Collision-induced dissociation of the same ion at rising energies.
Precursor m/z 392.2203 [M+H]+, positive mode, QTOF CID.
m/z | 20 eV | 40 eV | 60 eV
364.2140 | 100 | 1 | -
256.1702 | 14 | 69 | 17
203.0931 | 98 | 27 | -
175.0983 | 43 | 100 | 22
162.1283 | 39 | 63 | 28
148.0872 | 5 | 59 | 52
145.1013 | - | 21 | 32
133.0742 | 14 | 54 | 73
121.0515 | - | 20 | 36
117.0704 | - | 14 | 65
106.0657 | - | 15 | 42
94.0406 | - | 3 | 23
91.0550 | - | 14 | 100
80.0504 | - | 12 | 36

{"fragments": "256.1702 C17H22NO+; 162.1283 C11H16N+; 145.1013 C11H13+; 117.0704 C9H9+; 106.0657 C7H8N+; 91.0550 C7H7+; 80.0504 C5H6N+", "formula": "C21H25N7O", "name": "4-(4-phenylpiperidine-1-carbonyl)-1-{[1,2,3,4]tetrazolo[1,5-a]pyrazin-5-yl}piperidine", "smiles": "O=C(C1CCN(c2cncc3nnnn23)CC1)N1CCC(c2ccccc2)CC1"}
